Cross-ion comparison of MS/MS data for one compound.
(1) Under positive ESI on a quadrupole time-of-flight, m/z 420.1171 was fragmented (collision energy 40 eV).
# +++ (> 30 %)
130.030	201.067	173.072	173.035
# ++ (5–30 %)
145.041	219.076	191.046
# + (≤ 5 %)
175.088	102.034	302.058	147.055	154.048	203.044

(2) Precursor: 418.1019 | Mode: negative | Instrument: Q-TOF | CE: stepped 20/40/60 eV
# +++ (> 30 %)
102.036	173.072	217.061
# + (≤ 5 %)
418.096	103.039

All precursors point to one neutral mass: 419.1098 from 420.1171 as [M+H]+; 419.1092 from 418.1019 as [M-H]-.
Formula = C20H16F3N3O4
Fragments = from the [M-H]- precursor, 217.061 C11H9N2O3-; 173.072 C10H9N2O-
Name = {[2-(trifluoromethyl)phenyl]carbamoyl}methyl 3-ethyl-4-oxo-3,4-dihydrophthalazine-1-carboxylate
Smiles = CCn1nc(C(=O)OCC(=O)Nc2ccccc2C(F)(F)F)c2ccccc2c1=O
